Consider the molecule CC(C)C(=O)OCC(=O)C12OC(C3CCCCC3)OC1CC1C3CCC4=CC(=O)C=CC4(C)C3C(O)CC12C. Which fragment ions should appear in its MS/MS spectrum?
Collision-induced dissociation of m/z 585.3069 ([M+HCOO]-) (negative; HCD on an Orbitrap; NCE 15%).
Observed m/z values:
44.9978,282 | 339.1584,999 | 427.2096,162 | 585.3055,696
